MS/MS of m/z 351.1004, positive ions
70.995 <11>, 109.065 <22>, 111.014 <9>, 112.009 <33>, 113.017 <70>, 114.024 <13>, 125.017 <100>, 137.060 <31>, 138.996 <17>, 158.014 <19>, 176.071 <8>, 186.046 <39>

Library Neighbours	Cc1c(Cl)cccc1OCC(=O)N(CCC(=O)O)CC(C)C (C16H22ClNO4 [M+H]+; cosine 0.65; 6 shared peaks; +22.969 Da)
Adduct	[M+H]+
Neutral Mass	350.0936
Formula	C16H18N2O5S
Fragments	186.046 C7H10N2O2S+, 137.060 C8H9O2+, 125.017 C5H5N2S+, 113.017 C4H5N2S+, 112.009 C4H4N2S+
Smiles	CCOC(=O)Cc1csc(NC(=O)COc2ccc(OC)cc2)n1
Instrument	Orbitrap ID-X
Collision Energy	NCE 60
